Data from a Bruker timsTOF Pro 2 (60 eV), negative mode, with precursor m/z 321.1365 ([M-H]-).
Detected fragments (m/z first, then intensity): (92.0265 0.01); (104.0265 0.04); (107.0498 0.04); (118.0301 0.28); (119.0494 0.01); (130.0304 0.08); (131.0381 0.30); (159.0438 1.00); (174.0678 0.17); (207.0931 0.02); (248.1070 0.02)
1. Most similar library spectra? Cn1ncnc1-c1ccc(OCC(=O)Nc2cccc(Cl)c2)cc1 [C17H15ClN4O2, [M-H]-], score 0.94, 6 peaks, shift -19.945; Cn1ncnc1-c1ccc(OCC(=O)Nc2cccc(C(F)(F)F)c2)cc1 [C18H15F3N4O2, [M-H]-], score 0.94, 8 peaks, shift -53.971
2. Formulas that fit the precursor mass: C15H19FN4O3 (-1.1 ppm), C7H21ClF2N8O2 (-2.0 ppm), C18H18N4O2 (+2.5 ppm), C10H22F4N4OS (-3.9 ppm); 38 CHNOPSFCl formulas within 10 ppm
3. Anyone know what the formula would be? C18H18N4O2
4. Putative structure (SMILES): Cc1cccc(NC(=O)COc2ccc(-c3ncnn3C)cc2)c1
